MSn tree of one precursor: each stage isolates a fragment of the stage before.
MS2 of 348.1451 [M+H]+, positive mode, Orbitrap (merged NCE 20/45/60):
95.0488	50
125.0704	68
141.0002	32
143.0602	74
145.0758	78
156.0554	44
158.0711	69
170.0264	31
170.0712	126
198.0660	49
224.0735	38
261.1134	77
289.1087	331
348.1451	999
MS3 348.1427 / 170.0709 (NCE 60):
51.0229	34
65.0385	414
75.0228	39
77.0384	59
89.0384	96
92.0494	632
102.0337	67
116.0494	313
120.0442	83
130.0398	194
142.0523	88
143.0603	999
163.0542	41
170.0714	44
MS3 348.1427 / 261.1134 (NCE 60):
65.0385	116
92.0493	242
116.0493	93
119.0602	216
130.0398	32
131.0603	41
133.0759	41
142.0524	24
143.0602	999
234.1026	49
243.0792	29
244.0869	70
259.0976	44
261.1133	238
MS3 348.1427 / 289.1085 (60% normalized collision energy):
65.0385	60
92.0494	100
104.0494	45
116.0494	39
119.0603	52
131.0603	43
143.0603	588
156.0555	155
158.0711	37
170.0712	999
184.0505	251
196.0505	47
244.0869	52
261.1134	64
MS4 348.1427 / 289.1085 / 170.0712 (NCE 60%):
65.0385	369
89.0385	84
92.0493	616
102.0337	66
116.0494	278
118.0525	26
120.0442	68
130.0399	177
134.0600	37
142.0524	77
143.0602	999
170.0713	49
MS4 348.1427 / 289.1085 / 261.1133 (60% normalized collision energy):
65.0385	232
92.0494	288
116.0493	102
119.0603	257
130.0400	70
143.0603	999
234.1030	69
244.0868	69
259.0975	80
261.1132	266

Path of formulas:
C19H18N5O2+, minus C9H10N2O2 gives C10H8N3+
C19H18N5O2+, minus C3H5NO2 gives C16H13N4+
C19H18N5O2+, minus C2H5NO gives C17H13N4O+, minus C7H5NO gives C10H8N3+
C19H18N5O2+, minus C2H5NO gives C17H13N4O+, minus CO gives C16H13N4+
FORMULA: C19H17N5O2
SMILES: CNC(=O)c1cccc(N2CC(O)=C(c3nc4ccccc4[nH]3)C2=N)c1
